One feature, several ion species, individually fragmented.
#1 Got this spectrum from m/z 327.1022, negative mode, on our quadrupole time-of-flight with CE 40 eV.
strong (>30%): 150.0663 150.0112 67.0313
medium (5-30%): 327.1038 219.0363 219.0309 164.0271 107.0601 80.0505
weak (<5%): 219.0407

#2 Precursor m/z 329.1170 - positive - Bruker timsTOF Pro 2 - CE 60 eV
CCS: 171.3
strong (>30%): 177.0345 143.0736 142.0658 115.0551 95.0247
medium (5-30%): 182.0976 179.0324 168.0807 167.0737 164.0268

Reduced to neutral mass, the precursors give 328.1095 from 327.1022 as [M-H]-, 328.1097 from 329.1170 as [M+H]+.
{"formula": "C17H17ClN4O", "fragments": "from the [M+H]+ precursor, 164.0268 C9H7ClN+, 143.0736 C10H9N+, 142.0658 C10H8N+, 115.0551 C9H7+, 95.0247 C4H3N2O+", "smiles": "O=C(NCCc1c[nH]c2ccc(Cl)cc12)c1ccnn1C1CC1", "name": "N-[2-(5-chloro-1H-indol-3-yl)ethyl]-1-cyclopropyl-1H-pyrazole-5-carboxamide"}
